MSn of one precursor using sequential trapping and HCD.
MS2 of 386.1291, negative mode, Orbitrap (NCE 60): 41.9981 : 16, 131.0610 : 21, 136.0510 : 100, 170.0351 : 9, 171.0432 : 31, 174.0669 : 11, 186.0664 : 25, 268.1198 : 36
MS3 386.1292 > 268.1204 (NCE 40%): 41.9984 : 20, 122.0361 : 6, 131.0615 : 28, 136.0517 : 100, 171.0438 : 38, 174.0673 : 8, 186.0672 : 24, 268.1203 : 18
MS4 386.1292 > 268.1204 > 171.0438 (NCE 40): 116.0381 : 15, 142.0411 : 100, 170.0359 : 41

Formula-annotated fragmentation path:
C18H20N5O3S- -(C4H6O2S)-> C14H14N5O-
1. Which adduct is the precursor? [M-H]-
2. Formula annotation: C18H21N5O3S
3. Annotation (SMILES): Cc1nn(C2CCS(=O)(=O)C2)c(C)c1NC(=O)c1ccc2c(c1)ncn2C
